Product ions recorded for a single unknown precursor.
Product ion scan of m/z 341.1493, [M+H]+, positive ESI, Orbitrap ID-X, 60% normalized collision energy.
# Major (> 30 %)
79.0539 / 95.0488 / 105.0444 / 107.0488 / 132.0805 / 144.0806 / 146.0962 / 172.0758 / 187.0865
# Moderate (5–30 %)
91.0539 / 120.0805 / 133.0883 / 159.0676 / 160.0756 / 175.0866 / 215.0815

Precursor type [M+H]+; M(neutral) = 341.1493 - 1.0073 = 340.1420 Da.
Searched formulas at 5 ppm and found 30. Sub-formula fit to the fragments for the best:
C19H20N2O4 -0.8 ppm, 100%
C13H21N6O3P +2.2 ppm, 100%
C12H20N8O2S -2.8 ppm, 100%
Tie-break: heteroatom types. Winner C19H20N2O4 (-0.8 ppm, RDBE 11); runner-up C13H21N6O3P needs more element kinds.
How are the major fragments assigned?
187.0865 C11H11N2O+, loss of C8H10O3
172.0758 C11H10NO+, loss of C8H11NO3
160.0756 C10H10NO+, loss of C9H11NO3
146.0962 C10H12N+, loss of C9H9NO4
144.0806 C10H10N+, loss of C9H11NO4
132.0805 C9H10N+, loss of C10H11NO4
107.0488 C7H7O+, loss of C12H14N2O3
95.0488 C6H7O+, loss of C13H14N2O3
79.0539 C6H7+, loss of C13H14N2O4
Pieces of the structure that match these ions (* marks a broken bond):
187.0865 *CC(=O)Nc1ccc2c(c1)CN(*)CC2
160.0756 *C(=O)N1CCc2ccc(*)cc2C1
132.0805 *c1ccc2c(c1)CN(*)CC2
107.0488 *COc1ccccc1
The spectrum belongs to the C19H20N2O4 compound COC(=O)N1CCc2ccc(NC(=O)COc3ccccc3)cc2C1.
